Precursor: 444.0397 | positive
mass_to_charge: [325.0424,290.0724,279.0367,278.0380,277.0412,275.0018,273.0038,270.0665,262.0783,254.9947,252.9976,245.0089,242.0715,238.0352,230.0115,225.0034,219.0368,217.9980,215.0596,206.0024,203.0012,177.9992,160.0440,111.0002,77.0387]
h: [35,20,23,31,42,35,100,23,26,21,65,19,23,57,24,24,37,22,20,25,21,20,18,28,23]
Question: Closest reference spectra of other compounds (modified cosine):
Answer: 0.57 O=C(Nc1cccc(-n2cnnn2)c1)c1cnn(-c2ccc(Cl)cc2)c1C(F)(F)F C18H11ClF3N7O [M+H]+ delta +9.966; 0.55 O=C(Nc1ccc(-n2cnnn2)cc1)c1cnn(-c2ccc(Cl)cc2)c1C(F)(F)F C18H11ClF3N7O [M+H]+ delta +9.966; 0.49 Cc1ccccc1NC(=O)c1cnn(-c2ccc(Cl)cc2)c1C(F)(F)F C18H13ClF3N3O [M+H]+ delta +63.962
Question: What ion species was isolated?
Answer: [M+H]+
Question: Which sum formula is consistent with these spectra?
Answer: C18H13ClF3N3O3S
Question: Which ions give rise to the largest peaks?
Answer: 273.0038 C11H5ClF3N2O+, 252.9976 C11H4ClF2N2O+, 245.0089 C10H5ClF3N2+, 203.0012 C10H4ClN2O+, 77.0387 C6H5+
Question: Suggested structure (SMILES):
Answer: C(F)(F)(F)c1c(C(=O)Nc2ccc(S(C)(=O)=O)cc2)cnn1-c1ccc(Cl)cc1
Question: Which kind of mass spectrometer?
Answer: Bruker timsTOF Pro 2
Question: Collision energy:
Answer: 60 eV
Question: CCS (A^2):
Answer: 205.3
